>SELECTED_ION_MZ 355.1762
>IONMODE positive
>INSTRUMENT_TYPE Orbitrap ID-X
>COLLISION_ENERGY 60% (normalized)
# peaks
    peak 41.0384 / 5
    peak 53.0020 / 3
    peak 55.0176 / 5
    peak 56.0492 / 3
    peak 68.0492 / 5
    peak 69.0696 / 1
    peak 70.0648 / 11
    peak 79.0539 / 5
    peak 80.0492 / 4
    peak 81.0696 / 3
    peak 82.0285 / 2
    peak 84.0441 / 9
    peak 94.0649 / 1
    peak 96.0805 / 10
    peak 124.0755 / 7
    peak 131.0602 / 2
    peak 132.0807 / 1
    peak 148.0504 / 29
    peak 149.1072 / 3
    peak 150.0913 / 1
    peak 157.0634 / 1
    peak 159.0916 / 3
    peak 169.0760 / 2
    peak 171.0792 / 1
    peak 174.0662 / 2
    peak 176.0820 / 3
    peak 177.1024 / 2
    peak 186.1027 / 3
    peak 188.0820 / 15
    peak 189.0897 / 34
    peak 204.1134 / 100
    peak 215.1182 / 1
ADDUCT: [M+H]+
FORMULA: C19H22N4O3
DIAGNOSTIC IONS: 70.0648 = pyrrolinium (proline/pyrrolidine immonium)
SMILES: C1(C)CCCc2cc(-c3noc(C4CC(=O)N(C5CC5)C4)n3)c(=O)[nH]c21
